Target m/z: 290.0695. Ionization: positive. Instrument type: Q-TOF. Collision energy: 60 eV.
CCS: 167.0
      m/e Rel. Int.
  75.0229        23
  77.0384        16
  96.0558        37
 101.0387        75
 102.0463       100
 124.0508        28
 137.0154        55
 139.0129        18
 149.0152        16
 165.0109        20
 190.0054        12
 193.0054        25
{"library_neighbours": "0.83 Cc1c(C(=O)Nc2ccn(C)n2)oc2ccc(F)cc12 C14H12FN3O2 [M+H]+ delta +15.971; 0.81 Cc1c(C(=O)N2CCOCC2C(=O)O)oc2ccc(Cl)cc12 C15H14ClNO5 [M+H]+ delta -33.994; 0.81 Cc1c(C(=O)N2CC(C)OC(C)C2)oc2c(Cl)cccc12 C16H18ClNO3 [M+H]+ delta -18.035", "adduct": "[M+H]+", "formula": "C14H12ClN3O2", "fragments": "137.0154 C8H6Cl+, 102.0463 C8H6+, 101.0387 C8H5+", "diagnostic_ions": "77.0384 = phenyl", "rdbe": "10", "smiles": "Cc1c(C(=O)Nc2ccn(C)n2)oc2ccc(Cl)cc12", "name": "5-chloro-3-methyl-N-(1-methyl-1H-pyrazol-3-yl)-1-benzofuran-2-carboxamide"}
